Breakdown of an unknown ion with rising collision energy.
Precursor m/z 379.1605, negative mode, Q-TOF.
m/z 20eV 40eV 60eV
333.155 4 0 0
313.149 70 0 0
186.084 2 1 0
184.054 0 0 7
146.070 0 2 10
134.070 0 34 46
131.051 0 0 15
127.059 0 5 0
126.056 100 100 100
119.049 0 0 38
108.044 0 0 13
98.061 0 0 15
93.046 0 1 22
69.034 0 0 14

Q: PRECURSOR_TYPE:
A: [M+HCOO]-
Q: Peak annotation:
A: 134.070 C7H8N3-; 126.056 C6H8NO2-; 108.044 C6H6NO-; 98.061 C5H8NO-; 93.046 C5H5N2-; 69.034 C4H5O-
Q: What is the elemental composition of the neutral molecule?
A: C14H21F3N4O2
Q: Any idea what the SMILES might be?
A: Cc1nn(C)c(C)c1C(NC(=O)NCC1(CO)CC1)C(F)(F)F
